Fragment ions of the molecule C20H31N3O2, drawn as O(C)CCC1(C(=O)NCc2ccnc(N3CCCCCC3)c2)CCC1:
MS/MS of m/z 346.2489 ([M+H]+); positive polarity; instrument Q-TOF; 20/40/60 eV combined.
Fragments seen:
- above 30% of base peak: 318.2183; 346.2508
- 5-30%: 81.0704; 113.0600; 189.1389; 204.1499
- below 5%: 107.0614; 113.0965; 134.0748; 216.1136; 286.1920; 314.2233
